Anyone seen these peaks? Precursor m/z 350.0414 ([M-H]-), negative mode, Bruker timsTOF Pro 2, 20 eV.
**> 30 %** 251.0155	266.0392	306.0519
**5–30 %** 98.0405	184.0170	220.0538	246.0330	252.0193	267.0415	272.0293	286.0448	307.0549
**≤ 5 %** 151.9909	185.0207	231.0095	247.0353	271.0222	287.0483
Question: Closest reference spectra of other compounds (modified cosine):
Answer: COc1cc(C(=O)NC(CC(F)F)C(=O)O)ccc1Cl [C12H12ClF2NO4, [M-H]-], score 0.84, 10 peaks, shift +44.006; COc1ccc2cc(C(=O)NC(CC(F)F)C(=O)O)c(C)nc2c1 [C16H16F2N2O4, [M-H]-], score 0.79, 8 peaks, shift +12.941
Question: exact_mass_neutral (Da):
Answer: 351.0485
Question: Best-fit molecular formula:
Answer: C14H13ClF3NO4
Question: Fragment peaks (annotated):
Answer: 306.0519 C13H12ClF3NO2-; 266.0392 C13H10ClFNO2-; 184.0170 C8H7ClNO2-
Question: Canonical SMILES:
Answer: COc1cc(C(=O)N2CCC(C(=O)O)(C(F)(F)F)C2)ccc1Cl
Question: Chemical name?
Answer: 1-(4-chloro-3-methoxybenzoyl)-3-(trifluoromethyl)pyrrolidine-3-carboxylic acid
